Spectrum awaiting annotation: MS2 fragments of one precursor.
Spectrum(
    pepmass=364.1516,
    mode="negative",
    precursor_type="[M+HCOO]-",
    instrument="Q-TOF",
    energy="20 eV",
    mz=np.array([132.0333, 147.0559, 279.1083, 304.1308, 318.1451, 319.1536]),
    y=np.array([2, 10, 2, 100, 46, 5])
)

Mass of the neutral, [M+HCOO]- basis: 364.1516 - 44.9982 = 319.1534 Da
Mass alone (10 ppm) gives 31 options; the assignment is C16H21N3O4, error +0.6 ppm, RDBE 8.
Explained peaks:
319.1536 C16H21N3O4-, loss of CHO2
318.1451 C16H20N3O4-, loss of formic acid from the adduct (CH2O2)
304.1308 C15H18N3O4-, loss of C2H4O2
147.0559 C8H7N2O-, loss of C9H15NO5
Here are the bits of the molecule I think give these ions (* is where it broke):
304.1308 *Oc1cccn2ncc(C(=O)NCCC3(O)CCCOC3)c12
147.0559 *c1cnn2cccc(OC)c12
Compound: N-[2-(3-hydroxyoxan-3-yl)ethyl]-4-methoxypyrazolo[1,5-a]pyridine-3-carboxamide. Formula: C16H21N3O4. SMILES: COc1cccn2ncc(C(=O)NCCC3(O)CCCOC3)c12.
